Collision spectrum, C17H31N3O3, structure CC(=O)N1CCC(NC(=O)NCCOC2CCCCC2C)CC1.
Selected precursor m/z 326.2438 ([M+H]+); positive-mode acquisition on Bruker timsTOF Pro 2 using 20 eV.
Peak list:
intense [30-100%]: [143.1184 158.1548 169.0977 212.1399 230.1503]
moderate [5-30%]: [97.1015 126.0918 326.2440]
CCS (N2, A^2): 183.6
